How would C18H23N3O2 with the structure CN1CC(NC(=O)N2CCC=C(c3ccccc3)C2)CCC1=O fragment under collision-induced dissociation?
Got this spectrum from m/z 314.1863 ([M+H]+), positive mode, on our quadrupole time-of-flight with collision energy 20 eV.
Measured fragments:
[
(314.1871, 100),
(283.1445, 15),
(186.0915, 69),
(184.1100, 3),
(160.1126, 37),
(155.0822, 14),
(143.0875, 2),
(112.0765, 4)
]
Collision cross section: 181.7
